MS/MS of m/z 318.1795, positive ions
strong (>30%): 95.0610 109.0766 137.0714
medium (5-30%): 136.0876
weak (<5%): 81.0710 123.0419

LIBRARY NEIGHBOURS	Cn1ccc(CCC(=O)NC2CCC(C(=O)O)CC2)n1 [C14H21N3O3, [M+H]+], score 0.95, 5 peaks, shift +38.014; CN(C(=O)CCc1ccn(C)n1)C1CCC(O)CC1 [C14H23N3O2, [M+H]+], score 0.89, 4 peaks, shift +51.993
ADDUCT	[M+H]+
FORMULA	C15H22F3N3O
PRECURSOR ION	C15H23F3N3O+
SMILES	Cn1ccc(CCC(=O)NC2CCCCC2CC(F)(F)F)n1
INSTRUMENT	Bruker timsTOF Pro 2
COLLISION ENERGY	40 eV
CCS	171.8
